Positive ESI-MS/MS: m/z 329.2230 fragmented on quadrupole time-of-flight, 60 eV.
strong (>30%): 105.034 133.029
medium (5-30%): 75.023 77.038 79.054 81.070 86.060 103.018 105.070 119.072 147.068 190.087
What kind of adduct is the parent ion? [M+H]+. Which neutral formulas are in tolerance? C13H28N8S (-0.1 ppm), C20H28N2O2 (+2.0 ppm), C14H30F2N2O4 (-5.0 ppm), C15H28F4N2O (+5.9 ppm), C13H25FN8O (+6.7 ppm); 19 CHNOPSFCl formulas within 10 ppm. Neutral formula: C20H28N2O2. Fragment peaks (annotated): 147.068 C9H9NO+; 133.029 C8H5O2+; 105.034 C7H5O+. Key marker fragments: 105.034 = benzoyl, 77.038 = phenyl. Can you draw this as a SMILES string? CCN(C)C(=O)c1cccc(C(=O)N2CCCC2C2CCCC2)c1. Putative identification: 3-(2-cyclopentylpyrrolidine-1-carbonyl)-N-ethyl-N-methylbenzamide.
